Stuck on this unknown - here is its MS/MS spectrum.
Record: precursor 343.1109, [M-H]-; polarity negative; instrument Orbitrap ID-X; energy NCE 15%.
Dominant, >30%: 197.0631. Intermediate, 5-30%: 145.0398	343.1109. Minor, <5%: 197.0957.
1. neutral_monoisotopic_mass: 344.1195
2. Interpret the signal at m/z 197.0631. C10H13O2S-
3. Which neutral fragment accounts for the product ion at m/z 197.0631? C8H6N2O
4. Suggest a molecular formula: C18H20N2O3S
5. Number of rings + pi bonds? 10
6. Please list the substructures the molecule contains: lactam, aniline nitrogen, sulfonamide, benzene ring
7. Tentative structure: CCC(C)c1ccc(S(=O)(=O)N2CC(=O)Nc3ccccc32)cc1
8. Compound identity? 4-[(4-sec-butylphenyl)sulfonyl]-3,4-dihydro-2(1H)-quinoxalinone
